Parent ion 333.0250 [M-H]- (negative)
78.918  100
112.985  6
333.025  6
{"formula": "C15H15BrN2O2", "fragments": "78.918 Br-", "diagnostic_ions": "78.918 = bromide", "smiles": "Cc1cc(C)c(C=NNC(=O)c2ccc(Br)o2)c(C)c1", "instrument": "Orbitrap ID-X", "collision_energy": "NCE 30"}
